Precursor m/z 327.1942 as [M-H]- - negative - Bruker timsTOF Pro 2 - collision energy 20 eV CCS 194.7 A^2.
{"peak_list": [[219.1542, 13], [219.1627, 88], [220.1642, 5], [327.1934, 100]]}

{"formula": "C17H24N6O", "smiles": "CC(C)c1n[nH]c(C2CN(C(=O)Cn3cccn3)CC2C2CC2)n1"}
